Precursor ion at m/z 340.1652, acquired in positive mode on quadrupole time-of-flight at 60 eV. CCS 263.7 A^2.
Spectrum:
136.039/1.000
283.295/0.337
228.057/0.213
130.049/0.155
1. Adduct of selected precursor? [M+H]+
2. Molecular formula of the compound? C19H21N3O3
3. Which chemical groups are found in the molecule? amide; lactam; benzene ring; pyridine
4. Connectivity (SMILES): Cc1ccnc(O)c1C(=O)NC1CCCN(Cc2ccccc2)C1=O
